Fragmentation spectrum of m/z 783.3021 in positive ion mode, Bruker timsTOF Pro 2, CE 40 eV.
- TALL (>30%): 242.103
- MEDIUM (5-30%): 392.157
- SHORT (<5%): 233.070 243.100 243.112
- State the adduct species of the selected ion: [2M+H]+
- Formula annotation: C17H21N5O6
- Structure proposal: COC(=O)C1CC(O)CN(C(=O)CCC(=O)Nc2ccc3[nH]c(=O)[nH]c3n2)C1
